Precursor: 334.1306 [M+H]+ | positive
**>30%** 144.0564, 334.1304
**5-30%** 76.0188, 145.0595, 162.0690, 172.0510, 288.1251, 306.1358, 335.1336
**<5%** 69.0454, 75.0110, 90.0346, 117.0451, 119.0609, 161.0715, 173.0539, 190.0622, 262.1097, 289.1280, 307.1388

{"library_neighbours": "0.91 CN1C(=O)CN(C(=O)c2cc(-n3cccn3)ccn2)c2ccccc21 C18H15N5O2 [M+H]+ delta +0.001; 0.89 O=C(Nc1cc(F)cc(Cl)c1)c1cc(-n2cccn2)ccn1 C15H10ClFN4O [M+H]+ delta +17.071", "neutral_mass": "333.1226", "formula": "C18H15N5O2", "precursor_ion": "C18H16N5O2+", "smiles": "c1c(-n2cccn2)ccnc1C(=O)N1c2ccccc2NC(=O)C1C", "instrument": "Bruker timsTOF Pro 2", "collision_energy": "20/40/60 eV combined", "ccs": "176.9"}
